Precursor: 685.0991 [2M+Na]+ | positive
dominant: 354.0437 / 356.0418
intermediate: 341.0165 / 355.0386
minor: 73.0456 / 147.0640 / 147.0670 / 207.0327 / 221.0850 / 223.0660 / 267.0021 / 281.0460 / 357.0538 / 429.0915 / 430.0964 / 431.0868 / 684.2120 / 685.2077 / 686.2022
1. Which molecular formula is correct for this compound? C16H14ClN3OS
2. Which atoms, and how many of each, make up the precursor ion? C32H28Cl2N6NaO2S2+
3. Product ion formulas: 354.0437 C16H14ClN3NaOS+
4. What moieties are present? amide; benzene ring; imidazole; thiazole; aryl chloride
5. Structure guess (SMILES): O=C(Cc1cn2ccsc2n1)NC1(c2ccc(Cl)cc2)CC1
6. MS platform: Bruker timsTOF Pro 2
7. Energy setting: 20/40/60 eV combined
8. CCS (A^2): 240.6
